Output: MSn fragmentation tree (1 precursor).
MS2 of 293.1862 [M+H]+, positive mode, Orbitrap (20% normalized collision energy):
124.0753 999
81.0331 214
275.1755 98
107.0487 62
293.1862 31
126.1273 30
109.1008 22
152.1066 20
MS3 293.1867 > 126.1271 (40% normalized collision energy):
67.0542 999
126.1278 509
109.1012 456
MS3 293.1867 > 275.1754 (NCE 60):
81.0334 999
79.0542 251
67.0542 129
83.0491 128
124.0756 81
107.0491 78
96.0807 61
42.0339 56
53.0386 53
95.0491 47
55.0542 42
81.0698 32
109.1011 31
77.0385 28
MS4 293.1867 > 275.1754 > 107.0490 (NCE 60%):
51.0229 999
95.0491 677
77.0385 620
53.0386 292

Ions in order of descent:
C16H25N2O3+ -(C8H9NO3)-> C8H16N+
C16H25N2O3+ -(H2O)-> C16H23N2O2+ -(C9H16N2O)-> C7H7O+
Top-ranked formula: C16H24N2O3. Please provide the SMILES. O=C(NCCC1CCCCC1O)NC1CC1c1ccco1. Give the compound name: 3-[(1RS&,2RS&)-2-(furan-2-yl)cyclopropyl]-1-{2-[(1RS,2RS)-2-hydroxycyclohexyl]ethyl}urea.
